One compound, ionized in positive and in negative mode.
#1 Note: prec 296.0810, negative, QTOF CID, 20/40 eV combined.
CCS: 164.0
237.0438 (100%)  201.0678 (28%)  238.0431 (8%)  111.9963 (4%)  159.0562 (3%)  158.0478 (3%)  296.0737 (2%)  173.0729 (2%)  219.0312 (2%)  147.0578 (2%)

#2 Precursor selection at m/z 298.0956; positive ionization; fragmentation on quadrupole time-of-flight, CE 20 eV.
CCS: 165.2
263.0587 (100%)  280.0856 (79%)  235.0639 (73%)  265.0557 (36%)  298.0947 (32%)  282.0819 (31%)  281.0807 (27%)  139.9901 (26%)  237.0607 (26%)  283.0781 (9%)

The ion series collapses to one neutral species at 297.0883 from 296.0810 as [M-H]-; 297.0883 from 298.0956 as [M+H]+.
Which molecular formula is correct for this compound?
C13H16ClN3O3
Write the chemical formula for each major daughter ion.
from the [M+H]+ precursor, 280.0856 C13H15ClN3O2+; 263.0587 C13H12ClN2O2+; 235.0639 C12H12ClN2O+; 139.9901 C6H3ClNO+
Report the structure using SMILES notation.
O=C(c1cncc(Cl)c1)N1CCCC(O)(CC(N)=O)C1
